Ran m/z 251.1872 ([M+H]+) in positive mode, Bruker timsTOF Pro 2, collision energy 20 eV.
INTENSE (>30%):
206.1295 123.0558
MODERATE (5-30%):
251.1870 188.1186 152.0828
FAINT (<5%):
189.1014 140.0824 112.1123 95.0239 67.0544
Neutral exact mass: 250.1794
Which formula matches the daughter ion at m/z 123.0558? C6H7N2O+
Predicted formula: C13H22N4O
Annotated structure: CCn1ccc(C(=O)NCC(C2CC2)N(C)C)n1
Record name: N-[2-cyclopropyl-2-(dimethylamino)ethyl]-1-ethyl-1H-pyrazole-3-carboxamide
